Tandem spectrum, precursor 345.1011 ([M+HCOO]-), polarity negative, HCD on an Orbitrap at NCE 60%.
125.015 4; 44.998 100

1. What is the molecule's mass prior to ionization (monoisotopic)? 300.1029
2. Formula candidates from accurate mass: C17H17ClN2O (-0.1 ppm), C16H17N2O2P (+0.4 ppm), C12H17ClF4N2 (+4.2 ppm), C10H14ClFN8 (+5.0 ppm); 19 CHNOPSFCl formulas within 5 ppm
3. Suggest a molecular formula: C17H17ClN2O
4. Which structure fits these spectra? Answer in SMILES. O=C(Cc1ccc(Cl)cc1)NCc1cncc(C2CC2)c1
